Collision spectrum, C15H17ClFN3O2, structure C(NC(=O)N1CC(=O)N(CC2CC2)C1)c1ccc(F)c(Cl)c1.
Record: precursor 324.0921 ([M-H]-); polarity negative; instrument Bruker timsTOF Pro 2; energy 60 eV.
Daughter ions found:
mass INTENSITY
102.038 3
128.014 100
128.992 7
139.085 7
148.019 16
CCS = 180.1
